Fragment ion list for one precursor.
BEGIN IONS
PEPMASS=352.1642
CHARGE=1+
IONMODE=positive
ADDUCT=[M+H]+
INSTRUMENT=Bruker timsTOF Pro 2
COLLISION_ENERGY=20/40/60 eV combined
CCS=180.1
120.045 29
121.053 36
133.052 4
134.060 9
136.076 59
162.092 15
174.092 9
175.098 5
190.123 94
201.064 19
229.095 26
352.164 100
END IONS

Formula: C18H20F3N3O
Name: N-[1-(2-methoxyphenyl)piperidin-4-yl]-4-(trifluoromethyl)pyridin-2-amine
Smiles: COc1ccccc1N1CCC(Nc2cc(C(F)(F)F)ccn2)CC1
